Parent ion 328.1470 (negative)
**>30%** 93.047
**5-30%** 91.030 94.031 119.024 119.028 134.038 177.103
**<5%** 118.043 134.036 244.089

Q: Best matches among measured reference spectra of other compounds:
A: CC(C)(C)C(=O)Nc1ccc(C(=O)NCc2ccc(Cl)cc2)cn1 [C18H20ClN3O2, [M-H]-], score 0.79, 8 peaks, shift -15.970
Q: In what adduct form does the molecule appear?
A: [M-H]-
Q: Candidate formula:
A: C18H20FN3O2
Q: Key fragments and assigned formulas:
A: 244.089 C13H11FN3O-; 177.103 C10H13N2O-; 134.036 C6H4N3O-; 119.024 C6H3N2O-; 91.030 C5H3N2-
Q: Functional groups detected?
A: amide, benzene ring, pyridine, aryl fluoride
Q: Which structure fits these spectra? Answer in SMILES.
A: c1(C(=O)NCc2ccc(F)cc2)ccc(NC(=O)C(C)(C)C)nc1
Q: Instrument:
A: Bruker timsTOF Pro 2
Q: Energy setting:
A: 60 eV
Q: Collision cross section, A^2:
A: 192.4
